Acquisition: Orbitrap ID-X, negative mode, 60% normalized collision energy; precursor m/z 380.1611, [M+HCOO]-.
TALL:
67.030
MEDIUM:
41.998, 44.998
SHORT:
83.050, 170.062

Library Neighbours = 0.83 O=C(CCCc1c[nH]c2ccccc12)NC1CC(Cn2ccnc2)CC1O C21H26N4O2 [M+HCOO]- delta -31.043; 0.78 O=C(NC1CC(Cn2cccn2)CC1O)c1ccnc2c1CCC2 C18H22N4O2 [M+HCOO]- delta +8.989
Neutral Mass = 335.1634
Formula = C20H21N3O2
Groups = amide; alcohol; benzene ring; imidazole
Smiles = O=C(NC1CC(Cn2ccnc2)CC1O)c1ccc2ccccc2c1
